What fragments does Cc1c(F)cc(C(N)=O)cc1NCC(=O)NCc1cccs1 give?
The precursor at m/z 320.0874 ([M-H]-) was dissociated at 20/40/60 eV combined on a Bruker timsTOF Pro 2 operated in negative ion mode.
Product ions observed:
320.089  1000
302.078  979
164.052  720
82.996  356
163.068  296
277.082  260
149.052  220
109.046  189
189.047  100
177.046  86
134.041  80
179.063  60
112.023  41
124.057  33
136.056  23
167.061  22
CCS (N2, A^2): 171.0
